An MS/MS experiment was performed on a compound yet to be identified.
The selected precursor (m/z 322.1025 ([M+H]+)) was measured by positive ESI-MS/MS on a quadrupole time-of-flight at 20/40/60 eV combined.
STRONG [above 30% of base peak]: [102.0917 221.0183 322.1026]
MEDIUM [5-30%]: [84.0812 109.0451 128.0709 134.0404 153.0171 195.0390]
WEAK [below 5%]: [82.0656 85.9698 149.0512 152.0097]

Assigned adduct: [M+H]+. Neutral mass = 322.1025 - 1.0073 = 321.0952 Da.
Candidates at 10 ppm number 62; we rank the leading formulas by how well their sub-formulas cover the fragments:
C15H16FN3O2S +1.5 ppm, 100%
C12H14F3N3O4 +4.9 ppm, 97%
C13H18F2NO4P +3.3 ppm, 94%
C8H13F2N9OS +6.4 ppm, 93%
Fragments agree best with C15H16FN3O2S, which has 9 rings plus double bonds and a +1.5 ppm error.
Assign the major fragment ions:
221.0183 C10H6FN2OS+, loss of C5H11NO
195.0390 C9H8FN2S+, loss of C6H9NO2
128.0709 C6H10NO2+, loss of C9H7FN2S
109.0451 C7H6F+, loss of C8H11N3O2S; fluorobenzyl
102.0917 C5H12NO+, loss of C10H5FN2OS
84.0812 C5H10N+, loss of C10H7FN2O2S; tetrahydropyridinium (piperidine type)
Parts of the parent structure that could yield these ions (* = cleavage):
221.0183 *C(=O)Nc1ncc(-c2ccccc2F)s1
195.0390 *Nc1ncc(-c2ccccc2F)s1
128.0709 *C(=O)N1CCC(O)CC1
102.0917 *N1CCC(O)CC1
The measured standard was N-[5-(2-fluorophenyl)-1,3-thiazol-2-yl]-4-hydroxypiperidine-1-carboxamide (C15H16FN3O2S), SMILES O=C(Nc1ncc(-c2ccccc2F)s1)N1CCC(O)CC1.
